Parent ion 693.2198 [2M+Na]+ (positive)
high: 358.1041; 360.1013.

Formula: C15H18ClN5O2
Fragments: 358.1041 C15H18ClN5NaO2+
Instrument: Bruker timsTOF Pro 2
Collision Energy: 20 eV
Ccs: 250.1
